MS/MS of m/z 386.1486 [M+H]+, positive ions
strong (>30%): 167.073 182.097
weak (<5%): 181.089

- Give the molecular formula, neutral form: C21H18F3N3O
- Which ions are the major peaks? 167.073 C12H9N+
- Which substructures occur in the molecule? amide, benzene ring, pyridine, trifluoromethyl
- Molecular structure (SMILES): Cc1ccc(C(NC(=O)c2ccc(C(F)(F)F)nc2C)c2ccccn2)cc1
- MS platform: Bruker timsTOF Pro 2
- CE: 40 eV
- CCS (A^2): 196.8
